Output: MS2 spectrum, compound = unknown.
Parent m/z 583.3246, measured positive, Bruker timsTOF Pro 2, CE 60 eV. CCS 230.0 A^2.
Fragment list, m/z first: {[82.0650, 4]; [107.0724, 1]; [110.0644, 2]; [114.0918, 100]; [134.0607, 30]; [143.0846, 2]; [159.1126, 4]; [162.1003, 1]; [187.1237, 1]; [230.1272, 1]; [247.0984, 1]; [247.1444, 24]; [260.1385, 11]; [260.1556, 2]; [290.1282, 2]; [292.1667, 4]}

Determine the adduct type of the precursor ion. [2M+H]+
Deduce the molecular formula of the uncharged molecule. C15H21N3O3
Substructures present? amide, methoxy, pyridine, pyrrolidine
Molecular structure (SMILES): N1(C(=O)Cc2ccc(C)nc2)CCCC1(COC)C(N)=O
